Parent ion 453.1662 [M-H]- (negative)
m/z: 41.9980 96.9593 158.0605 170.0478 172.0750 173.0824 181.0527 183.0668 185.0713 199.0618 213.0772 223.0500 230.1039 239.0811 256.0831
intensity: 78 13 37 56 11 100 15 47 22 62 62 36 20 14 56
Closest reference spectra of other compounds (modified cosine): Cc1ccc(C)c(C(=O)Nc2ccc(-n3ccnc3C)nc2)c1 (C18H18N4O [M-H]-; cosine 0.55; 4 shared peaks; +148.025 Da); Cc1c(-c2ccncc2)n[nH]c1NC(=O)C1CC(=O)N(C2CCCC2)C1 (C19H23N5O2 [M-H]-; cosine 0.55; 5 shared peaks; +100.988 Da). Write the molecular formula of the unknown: C25H22N6O3. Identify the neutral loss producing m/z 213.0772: C14H12N2O2. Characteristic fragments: 41.9980 = cyanate. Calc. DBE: 18. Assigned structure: Cc1nc(-c2ccc(NC(=O)CN3C(=O)NC(C)(c4ccc5ccccc5c4)C3=O)cc2)n[nH]1. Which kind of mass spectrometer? Orbitrap ID-X. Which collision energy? 60% (normalized).
